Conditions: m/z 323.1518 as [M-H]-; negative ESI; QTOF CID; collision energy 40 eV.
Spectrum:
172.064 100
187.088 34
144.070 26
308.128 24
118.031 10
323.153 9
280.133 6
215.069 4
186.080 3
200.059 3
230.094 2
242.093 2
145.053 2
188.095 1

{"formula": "C18H20N4O2", "smiles": "COc1cccc(-c2nc(C(=O)NC3CCC(C#N)C3)c(C)[nH]2)c1"}
